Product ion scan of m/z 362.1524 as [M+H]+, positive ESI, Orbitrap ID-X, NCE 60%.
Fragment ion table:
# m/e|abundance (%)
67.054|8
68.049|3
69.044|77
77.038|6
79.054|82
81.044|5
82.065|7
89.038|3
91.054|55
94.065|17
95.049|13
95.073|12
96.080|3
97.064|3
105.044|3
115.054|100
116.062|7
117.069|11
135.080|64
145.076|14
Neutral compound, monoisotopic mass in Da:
361.1460
What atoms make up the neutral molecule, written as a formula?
C18H23N3O3S
Which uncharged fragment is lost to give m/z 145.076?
C9H15NO3S
Please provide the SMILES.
O=S(=O)(NC1CC(Cn2cccn2)CC1O)c1cccc(C2CC2)c1
